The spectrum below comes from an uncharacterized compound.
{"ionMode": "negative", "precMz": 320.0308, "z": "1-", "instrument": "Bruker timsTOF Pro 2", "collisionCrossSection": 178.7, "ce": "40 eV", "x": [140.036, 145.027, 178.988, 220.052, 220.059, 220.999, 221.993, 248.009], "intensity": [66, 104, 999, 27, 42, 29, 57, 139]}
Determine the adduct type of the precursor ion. [M-H]-. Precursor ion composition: C13H10ClF3NO3-. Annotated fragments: 248.009 C10H6ClF3NO-, 221.993 C8H4ClF3NO-, 178.988 C7H3ClF3-, 145.027 C7H4F3-, 140.036 C6H6NO3-. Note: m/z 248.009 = C10H6ClF3NO-. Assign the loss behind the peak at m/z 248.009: C3H4O2. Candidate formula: C13H11ClF3NO3. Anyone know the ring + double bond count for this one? 7. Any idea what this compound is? (1s,3s)-3-[3-chloro-5-(trifluoromethyl)benzamido]cyclobutane-1-carboxylic acid. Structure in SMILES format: O=C(NC1CC(C(=O)O)C1)c1cc(Cl)cc(C(F)(F)F)c1.
